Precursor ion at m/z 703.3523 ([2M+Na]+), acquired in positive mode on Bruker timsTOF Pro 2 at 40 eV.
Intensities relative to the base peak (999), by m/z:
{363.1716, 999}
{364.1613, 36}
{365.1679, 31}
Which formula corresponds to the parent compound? C17H28N2O3S.
